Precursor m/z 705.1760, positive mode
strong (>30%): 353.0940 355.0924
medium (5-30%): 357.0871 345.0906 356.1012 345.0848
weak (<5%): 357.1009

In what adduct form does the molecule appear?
[2M+H]+
Molecular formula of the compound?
C16H18Cl2N4O
Instrument:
Bruker timsTOF Pro 2
Collision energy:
20 eV
Collision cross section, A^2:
255.7
